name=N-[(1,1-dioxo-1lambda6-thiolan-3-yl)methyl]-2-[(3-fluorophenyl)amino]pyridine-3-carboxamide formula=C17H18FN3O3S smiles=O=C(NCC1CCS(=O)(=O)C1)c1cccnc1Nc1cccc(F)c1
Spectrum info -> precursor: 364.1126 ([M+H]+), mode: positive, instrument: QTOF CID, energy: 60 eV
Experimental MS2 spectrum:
78.0355, 4 | 95.0306, 10 [C6H4F+] | 133.0459, 4 | 140.0510, 7 | 160.0566, 3 | 167.0617, 15 | 186.0600, 12 | 187.0679, 16 [C11H8FN2+] | 188.0554, 7 | 195.0564, 5 | 214.0548, 6 | 215.0623, 100 [C12H8FN2O+]
